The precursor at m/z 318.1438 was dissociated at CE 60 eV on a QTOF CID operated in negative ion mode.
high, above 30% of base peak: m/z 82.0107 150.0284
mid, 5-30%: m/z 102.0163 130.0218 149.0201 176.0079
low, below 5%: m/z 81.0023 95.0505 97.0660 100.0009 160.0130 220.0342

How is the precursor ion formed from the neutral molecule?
[M-H]-
Suggest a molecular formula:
C14H20F3N3O2
What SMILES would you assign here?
[nH]1nc(C(F)(F)F)cc1NC(=O)C(CC)OC1CCCCC1
